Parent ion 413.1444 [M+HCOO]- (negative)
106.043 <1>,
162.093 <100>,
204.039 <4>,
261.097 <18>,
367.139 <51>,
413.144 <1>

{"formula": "C17H19F3N4O2", "fragments": "367.139 C17H18F3N4O2-; 261.097 C10H12F3N4O-; 162.093 C10H12NO-", "neutral_losses": "CH2O2 (formic acid from the adduct) to 367.139", "rdbe": "9", "smiles": "CC1CN(C(=O)NCc2cn(C)nc2C(F)(F)F)Cc2ccccc2O1", "instrument": "Bruker timsTOF Pro 2", "collision_energy": "20 eV", "ccs": "191.4"}
